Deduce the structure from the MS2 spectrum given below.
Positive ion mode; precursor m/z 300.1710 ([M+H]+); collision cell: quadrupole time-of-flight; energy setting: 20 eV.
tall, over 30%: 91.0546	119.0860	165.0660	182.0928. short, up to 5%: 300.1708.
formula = C17H21N3O2
name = 3-(5-cyclopropyl-1,3,4-oxadiazol-2-yl)-N-(1-phenylpropyl)propanamide
smiles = CCC(NC(=O)CCc1nnc(C2CC2)o1)c1ccccc1
